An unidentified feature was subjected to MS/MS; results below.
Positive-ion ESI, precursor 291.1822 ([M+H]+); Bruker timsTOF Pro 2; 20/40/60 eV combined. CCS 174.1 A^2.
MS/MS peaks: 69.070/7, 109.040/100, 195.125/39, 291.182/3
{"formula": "C15H22N4O2", "smiles": "Cn1cc(C(=O)N2CCN(C(=O)C3CCCC3)CC2)cn1", "name": "1-cyclopentanecarbonyl-4-(1-methyl-1H-pyrazole-4-carbonyl)piperazine"}
